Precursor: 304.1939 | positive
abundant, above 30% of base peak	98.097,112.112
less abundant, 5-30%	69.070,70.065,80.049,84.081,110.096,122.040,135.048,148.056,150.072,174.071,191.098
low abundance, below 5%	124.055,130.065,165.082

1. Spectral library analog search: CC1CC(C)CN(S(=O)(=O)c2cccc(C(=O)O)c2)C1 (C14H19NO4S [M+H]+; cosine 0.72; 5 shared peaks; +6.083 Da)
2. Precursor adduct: [M+H]+
3. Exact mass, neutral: 303.1859
4. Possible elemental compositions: C15H29NO3S (-0.6 ppm), C16H22FN5 (+2.3 ppm), C11H25N7OS (+8.2 ppm); 8 CHNOPSFCl formulas within 10 ppm
5. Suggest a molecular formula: C16H22FN5
6. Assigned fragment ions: 112.112 C7H14N+; 98.097 C6H12N+; 84.081 C5H10N+; 80.049 C5H6N+; 70.065 C4H8N+
7. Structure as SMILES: CC1CC(NCc2cn(-c3ccc(F)cc3)nn2)CCN1C
8. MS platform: Bruker timsTOF Pro 2
9. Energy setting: 40 eV
10. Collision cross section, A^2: 174.3
